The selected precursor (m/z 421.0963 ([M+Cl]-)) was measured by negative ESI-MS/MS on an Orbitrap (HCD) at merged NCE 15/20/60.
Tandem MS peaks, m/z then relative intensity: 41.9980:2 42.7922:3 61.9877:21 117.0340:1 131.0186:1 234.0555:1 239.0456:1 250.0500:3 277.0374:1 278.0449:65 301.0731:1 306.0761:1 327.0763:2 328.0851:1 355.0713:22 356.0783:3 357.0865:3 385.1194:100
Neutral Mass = 386.1267
Precursor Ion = C23H18ClN2O4-
Fragments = 385.1194 C23H17N2O4-; 355.0713 C21H11N2O4-; 278.0449 C16H8NO4-
Diagnostic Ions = 41.9980 = cyanate
Formula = C23H18N2O4
Groups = amide, benzene ring, pyridine
Smiles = CCOc1ccccc1-c1cc(=O)c2ccc(NC(=O)c3ccncc3)cc2o1
